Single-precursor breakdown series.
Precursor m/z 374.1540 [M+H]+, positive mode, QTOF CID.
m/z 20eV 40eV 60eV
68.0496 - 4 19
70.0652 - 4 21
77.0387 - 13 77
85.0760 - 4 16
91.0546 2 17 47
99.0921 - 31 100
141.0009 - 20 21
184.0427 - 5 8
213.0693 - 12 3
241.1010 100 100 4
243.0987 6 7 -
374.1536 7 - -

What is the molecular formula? C19H23N3O3S. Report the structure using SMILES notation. O=C(NCc1ccccc1)N1CCCN(S(=O)(=O)c2ccccc2)CC1.
